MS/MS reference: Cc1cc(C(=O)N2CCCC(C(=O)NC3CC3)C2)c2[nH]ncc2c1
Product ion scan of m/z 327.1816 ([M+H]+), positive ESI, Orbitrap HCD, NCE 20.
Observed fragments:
#1 151.1228;41 = C9H15N2+
#2 159.0552;25 = C9H7N2O+
#3 169.1335;2 = C9H17N2O+
#4 177.0657;100
#5 195.1125;3 = C10H15N2O2+
#6 270.1235;39 = C15H16N3O2+
#7 327.1812;32 = C18H23N4O2+
